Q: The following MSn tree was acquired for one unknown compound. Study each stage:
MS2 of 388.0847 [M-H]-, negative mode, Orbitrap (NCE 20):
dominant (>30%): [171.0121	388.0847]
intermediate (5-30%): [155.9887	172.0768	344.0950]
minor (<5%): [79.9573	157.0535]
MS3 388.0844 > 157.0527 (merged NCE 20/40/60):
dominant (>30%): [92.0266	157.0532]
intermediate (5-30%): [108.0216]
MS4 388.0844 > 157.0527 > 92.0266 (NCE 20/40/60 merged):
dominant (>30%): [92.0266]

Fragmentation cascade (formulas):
C19H18NO6S- -(C9H11O5S)-> C10H7NO- -(C4H3N)-> C6H4O-
Chemical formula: C19H19NO6S
Compound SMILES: c1(OC)ccc(S(=O)(=O)n2cc(CCC(=O)O)c3cc(OC)ccc32)cc1
Which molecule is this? Indeglitazar
